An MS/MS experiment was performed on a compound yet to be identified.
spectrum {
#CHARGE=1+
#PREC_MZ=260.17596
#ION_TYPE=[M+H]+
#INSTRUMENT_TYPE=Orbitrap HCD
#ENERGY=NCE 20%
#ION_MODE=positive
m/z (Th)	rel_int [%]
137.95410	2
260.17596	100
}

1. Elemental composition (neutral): C15H21N3O
2. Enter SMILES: CC1CN(C(=O)c2ccnc(N3CCC(C)C3)c2)C1
